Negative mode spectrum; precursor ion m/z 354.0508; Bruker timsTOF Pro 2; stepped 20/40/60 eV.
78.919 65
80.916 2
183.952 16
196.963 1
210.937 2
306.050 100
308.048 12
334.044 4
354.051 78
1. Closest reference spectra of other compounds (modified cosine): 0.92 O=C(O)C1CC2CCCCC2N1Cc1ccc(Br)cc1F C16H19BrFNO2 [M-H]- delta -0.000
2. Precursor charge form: [M-H]-
3. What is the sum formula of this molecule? C16H19BrFNO2
4. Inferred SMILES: O=C(O)C1CC2CCCCC2N1Cc1cc(Br)ccc1F
